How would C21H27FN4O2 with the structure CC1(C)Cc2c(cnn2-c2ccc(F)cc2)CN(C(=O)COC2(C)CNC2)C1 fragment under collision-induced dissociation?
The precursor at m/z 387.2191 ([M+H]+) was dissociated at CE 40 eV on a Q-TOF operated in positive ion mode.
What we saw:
strong, above 30% of base peak	189.0832 [C11H10FN2+],229.1143 [C14H14FN2+],258.1405 [C15H17FN3+],272.1559 [C16H19FN3+],318.1615 [C17H21FN3O2+]
medium, 5-30%	70.0651 [C4H8N+],201.0828 [C12H10FN2+],241.1146 [C15H14FN2+],243.1305 [C15H16FN2+],300.1503 [C17H19FN3O+],387.2184 [C21H28FN4O2+]
Ion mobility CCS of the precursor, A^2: 192.8
